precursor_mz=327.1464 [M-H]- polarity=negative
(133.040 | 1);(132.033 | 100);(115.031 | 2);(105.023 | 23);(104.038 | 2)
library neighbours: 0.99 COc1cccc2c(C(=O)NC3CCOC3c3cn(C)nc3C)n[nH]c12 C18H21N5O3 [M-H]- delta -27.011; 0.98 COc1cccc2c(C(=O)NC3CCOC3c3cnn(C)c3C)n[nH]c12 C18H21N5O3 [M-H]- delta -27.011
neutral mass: 328.1535
formula: C17H20N4O3
precursor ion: C17H19N4O3-
smiles: COc1cccc2c(C(=O)NC3CCC(=O)NC3C3CC3)n[nH]c12
instrument: Bruker timsTOF Pro 2
collision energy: 60 eV
ccs: 183.0
